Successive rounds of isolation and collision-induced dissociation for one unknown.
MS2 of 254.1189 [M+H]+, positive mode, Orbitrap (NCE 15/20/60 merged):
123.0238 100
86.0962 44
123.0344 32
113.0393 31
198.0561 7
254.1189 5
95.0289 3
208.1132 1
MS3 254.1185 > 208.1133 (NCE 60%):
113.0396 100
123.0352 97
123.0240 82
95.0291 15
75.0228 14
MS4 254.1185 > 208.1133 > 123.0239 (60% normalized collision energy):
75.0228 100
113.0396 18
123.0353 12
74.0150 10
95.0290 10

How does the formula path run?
C13H17FNO3+ -(CH2O2)-> C12H15FNO+ -(C5H11N)-> C7H4FO+
{"formula": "C13H16FNO3", "smiles": "O=C(c1ccc(F)cc1)N(CC(=O)O)C(C)CC"}
